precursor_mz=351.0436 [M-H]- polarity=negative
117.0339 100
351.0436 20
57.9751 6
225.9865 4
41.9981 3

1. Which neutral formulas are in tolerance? C15H16ClF3O2S (-0.8 ppm), C21H9ClN4 (-2.0 ppm), C18H12N2O4S (-2.6 ppm), C11H18ClN4O3PS (-4.8 ppm); 76 CHNOPSFCl formulas within 5 ppm
2. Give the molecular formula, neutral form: C18H12N2O4S
3. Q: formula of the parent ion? C18H11N2O4S-
4. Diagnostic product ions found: 41.9981 = cyanate
5. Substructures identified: ester, amide, methoxy, benzene ring, furan, thiazole
6. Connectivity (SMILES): COC(=O)c1ccc2nc(NC(=O)c3cc4ccccc4o3)sc2c1
7. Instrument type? Orbitrap ID-X
8. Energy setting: NCE 45
